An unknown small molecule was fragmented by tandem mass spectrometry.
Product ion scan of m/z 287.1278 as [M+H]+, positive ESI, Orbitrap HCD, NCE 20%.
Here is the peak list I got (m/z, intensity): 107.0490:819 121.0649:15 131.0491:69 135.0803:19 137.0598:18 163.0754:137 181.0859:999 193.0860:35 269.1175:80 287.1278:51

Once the [M+H]+ adduct is accounted for, M = 287.1278 - 1.0073 = 286.1205 Da.
Candidates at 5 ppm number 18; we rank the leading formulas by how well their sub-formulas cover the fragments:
C17H18O4 +0.1 ppm, 100%
C11H19N4O3P +3.7 ppm, 96%
C14H19FO5 -3.9 ppm, 93%
C17H18O4 accounts for the largest share of fragment intensity and is selected (+0.1 ppm, RDBE 9).
The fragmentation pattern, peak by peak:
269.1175 C17H17O3+, loss of water (H2O)
181.0859 C10H13O3+, loss of C7H6O
163.0754 C10H11O2+, loss of C7H8O2
131.0491 C9H7O+, loss of C8H12O3
107.0490 C7H7O+, loss of C10H12O3; hydroxybenzyl
Matched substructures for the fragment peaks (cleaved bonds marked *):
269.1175 *c1ccc(CCC(=O)c2c(OC)cccc2OC)cc1
181.0859 *CC(=O)c1c(OC)cccc1OC
131.0491 *C(=O)CCc1ccc(*)cc1
107.0490 *Cc1ccc(O)cc1
Confirmed: COc1cccc(OC)c1C(=O)CCc1ccc(O)cc1 (C17H18O4).
